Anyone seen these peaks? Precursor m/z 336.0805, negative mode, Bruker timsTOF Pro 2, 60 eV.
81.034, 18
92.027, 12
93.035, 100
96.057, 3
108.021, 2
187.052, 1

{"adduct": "[M-H]-", "formula": "C15H13F2N3O4", "fragments": "96.057 C4H6N3-, 93.035 C6H5O-", "smiles": "O=C(O)Cn1ccc(NC(=O)c2ccc(OC3CC3(F)F)cc2)n1"}
